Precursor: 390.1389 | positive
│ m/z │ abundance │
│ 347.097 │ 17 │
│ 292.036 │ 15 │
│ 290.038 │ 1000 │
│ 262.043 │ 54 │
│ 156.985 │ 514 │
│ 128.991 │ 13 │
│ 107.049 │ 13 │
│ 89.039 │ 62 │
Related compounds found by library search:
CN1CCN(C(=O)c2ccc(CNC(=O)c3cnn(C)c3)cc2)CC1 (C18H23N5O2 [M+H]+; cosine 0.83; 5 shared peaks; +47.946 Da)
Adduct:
[M+H]+
Which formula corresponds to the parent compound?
C20H21ClFN3O2
For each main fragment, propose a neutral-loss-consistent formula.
290.038 C15H10ClFNO2+, 262.043 C14H10ClFNO+, 156.985 C7H3ClFO+
Structural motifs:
amide, tertiary amine, benzene ring, piperazine, aryl fluoride, aryl chloride
Predicted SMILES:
C1CN(C)CCN1C(=O)c1ccc(CNC(=O)c2ccc(F)c(Cl)c2)cc1
Proper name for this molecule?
3-chloro-4-fluoro-N-{[4-(4-methylpiperazine-1-carbonyl)phenyl]methyl}benzamide
MS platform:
Bruker timsTOF Pro 2
Which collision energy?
40 eV
CCS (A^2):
207.7
